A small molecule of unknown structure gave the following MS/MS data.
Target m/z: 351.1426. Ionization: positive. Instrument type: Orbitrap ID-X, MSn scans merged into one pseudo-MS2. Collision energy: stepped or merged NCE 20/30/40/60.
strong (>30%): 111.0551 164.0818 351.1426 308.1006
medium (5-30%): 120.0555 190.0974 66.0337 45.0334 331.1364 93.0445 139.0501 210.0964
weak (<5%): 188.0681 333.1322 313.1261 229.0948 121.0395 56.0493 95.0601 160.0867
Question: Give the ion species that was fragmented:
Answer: [M+H]+
Question: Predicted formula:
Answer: C17H17F3N4O
Question: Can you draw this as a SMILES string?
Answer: n1cc(C)nc(C(=O)N2CCN(c3cccc(C(F)(F)F)c3)CC2)c1
